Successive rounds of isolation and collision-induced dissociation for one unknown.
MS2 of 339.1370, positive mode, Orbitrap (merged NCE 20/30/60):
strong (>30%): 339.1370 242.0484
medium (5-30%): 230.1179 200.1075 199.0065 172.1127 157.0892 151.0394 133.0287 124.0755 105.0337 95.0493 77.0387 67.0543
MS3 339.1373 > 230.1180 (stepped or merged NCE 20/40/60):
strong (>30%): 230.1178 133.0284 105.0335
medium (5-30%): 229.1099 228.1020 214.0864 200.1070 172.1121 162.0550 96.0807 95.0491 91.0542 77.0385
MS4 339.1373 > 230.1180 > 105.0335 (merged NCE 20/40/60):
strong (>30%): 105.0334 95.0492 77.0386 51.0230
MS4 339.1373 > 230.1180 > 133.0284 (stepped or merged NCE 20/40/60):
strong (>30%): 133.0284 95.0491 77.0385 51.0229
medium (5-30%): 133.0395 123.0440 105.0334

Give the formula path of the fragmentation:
C16H23N2O4S+ -(C2H7NO2S)-> C14H16NO2+ -(C7H11NO)-> C7H5O+
C16H23N2O4S+ -(C2H7NO2S)-> C14H16NO2+ -(C6H11N)-> C8H5O2+
ADDUCT: [M+H]+
FORMULA: C16H22N2O4S
SMILES: C=C1CCN(C(=O)c2ccc(OC)c(S(=O)(=O)N(C)C)c2)CC1
